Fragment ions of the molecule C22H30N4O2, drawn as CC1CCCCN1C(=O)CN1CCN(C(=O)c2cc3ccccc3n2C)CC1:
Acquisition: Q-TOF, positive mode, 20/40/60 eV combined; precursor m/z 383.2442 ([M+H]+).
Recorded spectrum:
158.0612 / 100 [C10H8NO+]; 383.2460 / 63 [C22H31N4O2+]; 256.1454 / 38 [C15H18N3O+]; 89.0396 / 12; 130.0660 / 10 [C9H8N+]; 144.0816 / 4
Ion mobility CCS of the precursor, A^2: 207.0
